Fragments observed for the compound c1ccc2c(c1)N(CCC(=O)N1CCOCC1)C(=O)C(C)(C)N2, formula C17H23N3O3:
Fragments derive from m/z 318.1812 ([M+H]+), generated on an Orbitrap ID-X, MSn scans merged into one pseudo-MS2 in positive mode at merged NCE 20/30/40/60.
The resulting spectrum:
65.0385 13, 92.0494 9 [C6H6N+], 133.0759 26 [C8H9N2+], 144.0807 29 [C10H10N+], 145.0759 16 [C9H9N2+], 146.0837 25 [C9H10N2+], 161.1072 100 [C10H13N2+], 231.1129 71 [C13H15N2O2+]
